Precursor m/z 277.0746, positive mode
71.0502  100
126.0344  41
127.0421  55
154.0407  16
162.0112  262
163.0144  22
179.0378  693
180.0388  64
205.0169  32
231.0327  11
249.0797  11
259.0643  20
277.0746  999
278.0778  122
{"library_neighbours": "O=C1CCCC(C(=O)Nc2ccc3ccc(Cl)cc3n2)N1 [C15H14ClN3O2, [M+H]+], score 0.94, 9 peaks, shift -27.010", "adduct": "[M+H]+", "neutral_mass": "276.0666", "formula": "C14H13ClN2O2", "fragments": "179.0378 C9H8ClN2+; 162.0112 C9H5ClN+; 71.0502 C4H7O+", "smiles": "O=C(Nc1cc(Cl)c2ccccc2n1)C1CCCO1", "instrument": "Bruker timsTOF Pro 2", "collision_energy": "20/40/60 eV combined", "ccs": "159.5"}
